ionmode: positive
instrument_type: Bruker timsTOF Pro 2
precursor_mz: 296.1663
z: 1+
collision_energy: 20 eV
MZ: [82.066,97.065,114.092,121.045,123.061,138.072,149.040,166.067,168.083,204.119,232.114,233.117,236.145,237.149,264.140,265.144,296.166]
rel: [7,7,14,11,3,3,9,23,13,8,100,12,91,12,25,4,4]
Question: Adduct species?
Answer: [M+H]+
Question: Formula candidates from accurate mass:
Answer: C9H22FN7OS (-0.1 ppm), C16H22FNO3 (+2.2 ppm), C9H25N7S2 (-7.7 ppm); 17 CHNOPSFCl formulas within 10 ppm
Question: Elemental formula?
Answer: C16H22FNO3
Question: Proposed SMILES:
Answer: C1CCC(NC(=O)C(C)(OC)c2ccccc2F)C1OC
